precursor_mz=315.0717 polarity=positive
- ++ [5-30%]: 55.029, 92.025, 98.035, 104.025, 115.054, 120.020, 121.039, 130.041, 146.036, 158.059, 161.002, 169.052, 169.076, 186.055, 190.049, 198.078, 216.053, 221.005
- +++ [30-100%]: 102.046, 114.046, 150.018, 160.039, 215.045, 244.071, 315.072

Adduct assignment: [M+H]+
Calculate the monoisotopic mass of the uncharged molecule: 314.0651
Formula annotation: C14H10N4O5
Q: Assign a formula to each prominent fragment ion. 244.071 C12H10N3O3+; 216.053 C11H8N2O3+; 215.045 C11H7N2O3+; 198.078 C12H10N2O+; 160.039 C9H6NO2+; 115.054 C9H7+; 114.046 C9H6+; 98.035 C3H4N3O+
Compound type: Organoheterocyclic compounds > Azolidines > Imidazolidines
So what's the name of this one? dantrolene
Structure, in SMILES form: c1cc([N+](=O)[O-])ccc1-c1ccc(C=NN2CC(=O)NC2=O)o1
MS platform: Orbitrap ID-X
Energy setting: stepped or merged NCE 20/30/60
